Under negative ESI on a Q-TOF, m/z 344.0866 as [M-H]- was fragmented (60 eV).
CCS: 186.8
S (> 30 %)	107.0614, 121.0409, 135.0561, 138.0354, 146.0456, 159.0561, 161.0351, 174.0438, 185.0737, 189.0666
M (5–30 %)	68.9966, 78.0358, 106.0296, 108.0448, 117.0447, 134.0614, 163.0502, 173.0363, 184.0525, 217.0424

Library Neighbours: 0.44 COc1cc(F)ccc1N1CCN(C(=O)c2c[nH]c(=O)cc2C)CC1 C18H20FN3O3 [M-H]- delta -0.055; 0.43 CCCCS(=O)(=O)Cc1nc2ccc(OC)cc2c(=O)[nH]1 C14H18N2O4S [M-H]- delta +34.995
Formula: C14H14F3N3O4
Fragments: 189.0666 C10H9N2O2-; 174.0438 C9H6N2O2-; 121.0409 C6H5N2O-
Smiles: N1(CC(F)(F)F)CCCC(NC(=O)c2ccc(C(=O)O)cn2)C1=O
